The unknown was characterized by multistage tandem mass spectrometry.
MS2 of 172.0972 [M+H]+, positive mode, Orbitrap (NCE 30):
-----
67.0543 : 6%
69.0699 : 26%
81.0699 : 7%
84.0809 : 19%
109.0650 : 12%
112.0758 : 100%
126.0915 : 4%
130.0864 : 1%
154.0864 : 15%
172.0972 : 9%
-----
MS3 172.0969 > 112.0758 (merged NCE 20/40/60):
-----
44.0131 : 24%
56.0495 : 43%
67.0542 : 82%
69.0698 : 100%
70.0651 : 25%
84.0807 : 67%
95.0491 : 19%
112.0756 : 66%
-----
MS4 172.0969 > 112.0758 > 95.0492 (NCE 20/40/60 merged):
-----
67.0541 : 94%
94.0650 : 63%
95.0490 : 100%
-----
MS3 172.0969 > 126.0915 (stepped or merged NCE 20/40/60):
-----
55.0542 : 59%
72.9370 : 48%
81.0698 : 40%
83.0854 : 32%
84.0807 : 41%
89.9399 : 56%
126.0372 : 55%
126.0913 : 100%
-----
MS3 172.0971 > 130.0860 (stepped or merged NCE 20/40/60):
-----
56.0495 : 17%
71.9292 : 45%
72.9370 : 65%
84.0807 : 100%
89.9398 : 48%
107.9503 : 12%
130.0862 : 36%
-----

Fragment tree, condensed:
C8H14NO3+ -(C2H4O2)-> C6H10NO+ -(H3N)-> C6H7O+
C8H14NO3+ -(CH2O2)-> C7H12NO+
C8H14NO3+ -(C2H2O)-> C6H12NO2+
- Molecular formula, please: C8H13NO3
- Inferred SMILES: O=C(O)CC1CCCCC(=O)N1
- So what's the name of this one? 2-(7-oxoazepan-2-yl)acetic acid
